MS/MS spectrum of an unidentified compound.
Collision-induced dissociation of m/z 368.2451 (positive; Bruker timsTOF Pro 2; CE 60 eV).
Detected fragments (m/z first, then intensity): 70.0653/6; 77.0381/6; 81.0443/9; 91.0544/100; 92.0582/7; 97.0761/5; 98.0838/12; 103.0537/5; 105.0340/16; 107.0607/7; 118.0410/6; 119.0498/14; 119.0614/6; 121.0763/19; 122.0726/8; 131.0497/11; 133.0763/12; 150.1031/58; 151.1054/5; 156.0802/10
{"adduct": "[M+H]+", "formula": "C21H29N5O", "smiles": "c1cc(C(=O)N2CCCC(c3ccn[nH]3)C2)ccc1CN1CCN(C)CC1"}
